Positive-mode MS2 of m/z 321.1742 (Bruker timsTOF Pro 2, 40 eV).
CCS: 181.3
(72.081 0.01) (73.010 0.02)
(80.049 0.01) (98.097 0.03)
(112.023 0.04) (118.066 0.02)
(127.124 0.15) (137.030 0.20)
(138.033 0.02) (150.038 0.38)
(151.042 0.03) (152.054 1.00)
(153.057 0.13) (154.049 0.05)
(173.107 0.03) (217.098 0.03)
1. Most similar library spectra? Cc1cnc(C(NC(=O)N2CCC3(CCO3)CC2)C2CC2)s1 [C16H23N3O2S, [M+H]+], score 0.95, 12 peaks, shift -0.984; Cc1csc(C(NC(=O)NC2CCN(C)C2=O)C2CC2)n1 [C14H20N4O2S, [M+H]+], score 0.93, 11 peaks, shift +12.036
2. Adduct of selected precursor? [M+H]+
3. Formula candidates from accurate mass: C16H24N4OS (-0.5 ppm), C17H30Cl2O (-1.4 ppm), C13H22F2N4O3 (+2.9 ppm), C16H21FN4O2 (+6.5 ppm); 26 CHNOPSFCl formulas within 10 ppm
4. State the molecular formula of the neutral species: C16H24N4OS
5. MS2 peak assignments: 152.054 C8H10NS+; 150.038 C8H8NS+; 137.030 C7H7NS+; 127.124 C7H15N2+; 112.023 C5H6NS+; 98.097 C6H12N+
6. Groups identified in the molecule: tertiary amine, urea, piperazine, thiazole
7. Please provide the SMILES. Cc1cnc(C(NC(=O)N2CCN(C3CC3)CC2)C2CC2)s1
